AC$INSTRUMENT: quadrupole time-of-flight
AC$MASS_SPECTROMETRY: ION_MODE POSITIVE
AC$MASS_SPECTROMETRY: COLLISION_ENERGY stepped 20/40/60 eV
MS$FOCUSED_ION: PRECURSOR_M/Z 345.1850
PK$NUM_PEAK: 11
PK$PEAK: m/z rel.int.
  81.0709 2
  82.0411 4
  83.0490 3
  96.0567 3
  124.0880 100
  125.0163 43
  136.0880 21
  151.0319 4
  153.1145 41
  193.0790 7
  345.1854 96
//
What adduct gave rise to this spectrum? [M+H]+
What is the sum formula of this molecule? C19H25ClN4
Hallmark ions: 125.0163 = chlorobenzyl
Output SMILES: c1ccc(C(NCc2nnc3n2CCCC3)C2CCCC2)cc1Cl
